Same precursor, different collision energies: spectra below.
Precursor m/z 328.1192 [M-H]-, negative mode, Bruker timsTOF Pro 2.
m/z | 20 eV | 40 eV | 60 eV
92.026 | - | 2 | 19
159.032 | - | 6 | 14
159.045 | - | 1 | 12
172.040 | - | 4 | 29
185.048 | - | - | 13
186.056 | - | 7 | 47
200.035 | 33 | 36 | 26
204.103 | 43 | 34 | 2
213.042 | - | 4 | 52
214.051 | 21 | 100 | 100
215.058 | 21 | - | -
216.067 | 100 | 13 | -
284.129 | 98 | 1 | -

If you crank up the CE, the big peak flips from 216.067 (C12H10NO3-) to 214.051 (C12H8NO3-).
- Assign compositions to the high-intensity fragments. 284.129 C17H18NO3-; 216.067 C12H10NO3-; 215.058 C12H9NO3-; 214.051 C12H8NO3-; 213.042 C12H7NO3-; 204.103 C12H14NO2-; 186.056 C11H8NO2-; 185.048 C11H7NO2-
- Which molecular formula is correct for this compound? C18H19NO5
- Putative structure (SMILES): O=C(NCc1ccc(C(=O)O)o1)c1cccc(OC2CCCC2)c1
